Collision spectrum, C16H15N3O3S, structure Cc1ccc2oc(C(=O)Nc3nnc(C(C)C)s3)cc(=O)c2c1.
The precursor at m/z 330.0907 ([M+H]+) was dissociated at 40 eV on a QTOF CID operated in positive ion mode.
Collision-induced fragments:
243.114 10
201.066 28
170.039 29
161.060 100
147.045 4
146.061 6
131.050 3
127.033 4
115.055 3
105.071 6
103.055 16
91.055 7
CCS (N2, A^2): 181.1
